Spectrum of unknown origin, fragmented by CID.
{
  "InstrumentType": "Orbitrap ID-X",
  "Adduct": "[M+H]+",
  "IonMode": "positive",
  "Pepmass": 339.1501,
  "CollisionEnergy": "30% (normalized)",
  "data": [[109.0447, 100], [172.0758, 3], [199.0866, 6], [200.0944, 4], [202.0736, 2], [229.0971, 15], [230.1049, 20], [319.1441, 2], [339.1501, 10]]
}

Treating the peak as [M+H]+ leaves a neutral of 339.1501 - 1.0073 = 338.1428 Da.
formula_candidates=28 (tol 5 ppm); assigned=C20H19FN2O2; error=-0.7 ppm; rdbe=12
Top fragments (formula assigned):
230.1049 C13H14N2O2+, loss of C7H6F
229.0971 C13H13N2O2+, loss of C7H7F
200.0944 C12H12N2O+, loss of C8H8FO
199.0866 C12H11N2O+, loss of C8H9FO
109.0447 C7H6F+, loss of C13H14N2O2; fluorobenzyl
Observed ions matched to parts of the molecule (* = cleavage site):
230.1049 *Oc1cccc2ccc(N3CCOCC3)nc12
229.0971 *Oc1cccc2ccc(N3CCOCC3)nc12
109.0447 *Cc1ccc(F)cc1
We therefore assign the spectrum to Fc1ccc(COc2cccc3ccc(N4CCOCC4)nc23)cc1, a compound of formula C20H19FN2O2.
